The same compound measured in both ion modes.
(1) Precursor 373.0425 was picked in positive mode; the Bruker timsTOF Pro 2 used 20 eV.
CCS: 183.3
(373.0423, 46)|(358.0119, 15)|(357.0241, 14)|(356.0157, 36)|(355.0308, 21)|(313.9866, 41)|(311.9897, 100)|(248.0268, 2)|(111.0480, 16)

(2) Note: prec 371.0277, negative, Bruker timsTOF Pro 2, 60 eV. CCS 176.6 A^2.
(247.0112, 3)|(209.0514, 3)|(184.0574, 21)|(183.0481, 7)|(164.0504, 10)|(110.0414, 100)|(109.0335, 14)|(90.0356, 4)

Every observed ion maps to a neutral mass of 372.0352 from 373.0425 as [M+H]+, 372.0350 from 371.0277 as [M-H]-.
1. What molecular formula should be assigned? C15H14ClFN2O4S
2. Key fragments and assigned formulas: from the [M-H]- precursor, 110.0414 C6H5FN-
3. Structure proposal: O=C(NCCO)c1ccc(Cl)c(S(=O)(=O)Nc2ccc(F)cc2)c1
